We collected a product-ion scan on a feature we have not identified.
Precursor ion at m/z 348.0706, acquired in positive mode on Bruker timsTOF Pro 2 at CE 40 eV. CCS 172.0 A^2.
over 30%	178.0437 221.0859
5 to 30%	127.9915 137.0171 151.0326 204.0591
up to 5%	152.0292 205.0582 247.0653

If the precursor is [M+H]+, then M = 348.0706 - 1.0073 = 347.0633 Da.
100 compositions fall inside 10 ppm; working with C13H13N7OS2 (+2.9 ppm; RDBE 11).
Assign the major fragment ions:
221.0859 C10H13N4S+, loss of C3HN3OS
204.0591 C10H10N3S+, loss of C3H4N4OS
178.0437 C8H8N3S+, loss of C5H6N4OS
152.0292 C6H6N3S+, loss of C7H8N4OS
137.0171 C6H5N2S+, loss of C7H9N5OS
127.9915 C3H2N3OS+, loss of C10H12N4S
Structure: O=C(Nc1cnsn1)N1CCN(c2ncnc3sccc23)CC1 (C13H13N7OS2).
